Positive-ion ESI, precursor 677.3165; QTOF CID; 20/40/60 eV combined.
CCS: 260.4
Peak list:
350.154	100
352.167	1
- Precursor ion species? [2M+Na]+
- what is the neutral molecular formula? C20H22FNO2
- Equivalents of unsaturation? 10
